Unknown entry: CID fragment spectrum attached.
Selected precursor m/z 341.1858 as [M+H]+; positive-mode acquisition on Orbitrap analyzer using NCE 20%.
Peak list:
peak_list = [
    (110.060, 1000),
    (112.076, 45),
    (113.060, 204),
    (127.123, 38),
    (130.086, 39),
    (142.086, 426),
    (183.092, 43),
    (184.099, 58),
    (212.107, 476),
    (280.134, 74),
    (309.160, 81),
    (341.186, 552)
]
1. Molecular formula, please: C20H24N2O3
2. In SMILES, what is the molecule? COCC1(C(=O)Nc2ccc(Oc3ccc(C)cc3)cc2)CCNC1
